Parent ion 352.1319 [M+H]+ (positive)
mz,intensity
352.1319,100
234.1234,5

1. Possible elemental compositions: C10H22N7O3PS (+1.1 ppm), C16H21N3O4S (-1.9 ppm), C10H20F3N3O7 (-2.0 ppm); 39 CHNOPSFCl formulas within 5 ppm
2. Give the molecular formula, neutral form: C16H21N3O4S
3. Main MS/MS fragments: 234.1234 C12H16N3O2+
4. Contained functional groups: ester; sulfone; methoxy; pyridine; pyrazole
5. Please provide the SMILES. COC(=O)c1cc(C(C)C)nc2c1c(C)nn2C1CCS(=O)(=O)C1
6. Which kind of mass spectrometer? Orbitrap ID-X
7. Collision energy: NCE 20
